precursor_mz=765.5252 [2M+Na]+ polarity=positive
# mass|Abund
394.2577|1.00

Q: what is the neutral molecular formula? C21H33N5O
Exercise: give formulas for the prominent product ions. 394.2577 C21H33N5NaO+
Instrument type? Bruker timsTOF Pro 2
Which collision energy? 60 eV
CCS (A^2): 279.3
